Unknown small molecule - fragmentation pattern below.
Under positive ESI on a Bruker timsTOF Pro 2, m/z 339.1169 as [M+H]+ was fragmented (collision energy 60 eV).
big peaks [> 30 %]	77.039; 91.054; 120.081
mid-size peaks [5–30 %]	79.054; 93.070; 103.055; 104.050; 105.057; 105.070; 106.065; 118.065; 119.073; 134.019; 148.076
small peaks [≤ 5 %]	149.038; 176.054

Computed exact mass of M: 338.1089. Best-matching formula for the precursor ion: C19H19N2O2S+. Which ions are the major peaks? 120.081 C8H10N+; 105.057 C7H7N+; 91.054 C7H7+; 79.054 C6H7+; 77.039 C6H5+. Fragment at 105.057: C7H7N+. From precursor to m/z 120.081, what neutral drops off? C11H9NO2S. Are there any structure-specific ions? 77.039 = phenyl. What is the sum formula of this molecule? C19H18N2O2S. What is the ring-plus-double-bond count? 12. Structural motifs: amide, benzene ring, thiazole. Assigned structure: Cc1ccc(-c2csc(=O)n2CC(=O)N(C)c2ccccc2)cc1.
